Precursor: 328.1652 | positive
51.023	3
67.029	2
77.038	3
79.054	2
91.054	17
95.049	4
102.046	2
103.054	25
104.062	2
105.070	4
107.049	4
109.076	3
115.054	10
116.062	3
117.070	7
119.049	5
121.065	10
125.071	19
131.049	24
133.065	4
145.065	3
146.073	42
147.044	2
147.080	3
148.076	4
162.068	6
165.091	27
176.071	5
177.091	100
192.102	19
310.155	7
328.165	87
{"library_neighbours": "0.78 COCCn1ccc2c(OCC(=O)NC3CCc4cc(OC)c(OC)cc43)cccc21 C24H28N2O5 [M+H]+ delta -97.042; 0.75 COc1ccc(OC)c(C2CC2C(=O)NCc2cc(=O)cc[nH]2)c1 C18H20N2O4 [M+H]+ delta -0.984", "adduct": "[M+H]+", "formula": "C18H21N3O3", "fragments": "177.091 C11H13O2+, 165.091 C10H13O2+, 146.073 C10H10O+, 131.049 C9H7O+, 103.054 C8H7+", "smiles": "COc1cc2c(cc1OC)CN(C(=O)c1nc(C)cc(C)n1)CC2", "instrument": "Orbitrap ID-X, MSn scans merged into one pseudo-MS2", "collision_energy": "merged NCE 20/30/40/60"}
